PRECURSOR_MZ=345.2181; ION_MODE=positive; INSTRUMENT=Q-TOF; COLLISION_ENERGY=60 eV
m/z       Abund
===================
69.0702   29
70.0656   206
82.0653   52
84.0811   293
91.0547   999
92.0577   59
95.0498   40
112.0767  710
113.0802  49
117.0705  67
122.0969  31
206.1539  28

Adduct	[M+H]+
Neutral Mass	344.2100
Candidate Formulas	C20H28N2O3 (+2.4 ppm), C14H29N6O2P (+5.4 ppm), C25H28O (-9.3 ppm), C18H27F3N2O (+9.5 ppm); 26 CHNOPSFCl formulas within 10 ppm
Formula	C20H28N2O3
Fragments	117.0705 C9H9+; 112.0767 C6H10NO+; 91.0547 C7H7+; 84.0811 C5H10N+; 70.0656 C4H8N+
Smiles	CC1(C(=O)N2CCC(OCCCc3ccccc3)C2)CCC(=O)NC1
